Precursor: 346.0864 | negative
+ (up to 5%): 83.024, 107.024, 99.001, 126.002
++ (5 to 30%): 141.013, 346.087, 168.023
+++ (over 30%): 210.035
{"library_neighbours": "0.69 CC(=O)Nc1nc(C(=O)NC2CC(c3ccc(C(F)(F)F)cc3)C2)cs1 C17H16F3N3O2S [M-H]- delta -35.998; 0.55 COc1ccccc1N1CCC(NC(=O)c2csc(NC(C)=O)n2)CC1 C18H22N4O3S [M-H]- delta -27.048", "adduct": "[M-H]-", "formula": "C16H17N3O4S", "fragments": "168.023 C6H6N3OS-, 141.013 C5H5N2OS-", "smiles": "COc1ccc2c(c1)OCCN(C(=O)c1csc(NC(C)=O)n1)C2", "instrument": "Bruker timsTOF Pro 2", "collision_energy": "stepped 20/40/60 eV", "ccs": "183.8"}
